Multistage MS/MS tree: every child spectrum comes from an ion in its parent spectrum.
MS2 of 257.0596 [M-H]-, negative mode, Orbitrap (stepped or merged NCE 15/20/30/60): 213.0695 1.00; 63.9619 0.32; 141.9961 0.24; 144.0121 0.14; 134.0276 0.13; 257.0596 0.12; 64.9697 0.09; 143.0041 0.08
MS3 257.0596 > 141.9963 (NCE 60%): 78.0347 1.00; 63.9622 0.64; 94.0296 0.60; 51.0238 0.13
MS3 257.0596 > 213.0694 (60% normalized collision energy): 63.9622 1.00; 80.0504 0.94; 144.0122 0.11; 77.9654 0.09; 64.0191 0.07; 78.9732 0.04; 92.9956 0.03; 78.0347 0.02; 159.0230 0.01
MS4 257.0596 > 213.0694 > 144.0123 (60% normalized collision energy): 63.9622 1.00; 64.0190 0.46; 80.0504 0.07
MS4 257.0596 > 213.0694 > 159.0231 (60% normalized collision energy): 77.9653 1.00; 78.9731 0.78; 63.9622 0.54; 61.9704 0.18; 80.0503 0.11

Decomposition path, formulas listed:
C10H13N2O4S- -(C5H9NO2)-> C5H4NO2S-
C10H13N2O4S- -(CO2)-> C9H13N2O2S- -(C4H7N)-> C5H6NO2S-
C10H13N2O4S- -(CO2)-> C9H13N2O2S- -(C4H6)-> C5H7N2O2S-
Which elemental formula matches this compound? C10H14N2O4S
Compound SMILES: Cn1cc(S(=O)(=O)N2CCCC2)cc1C(=O)O
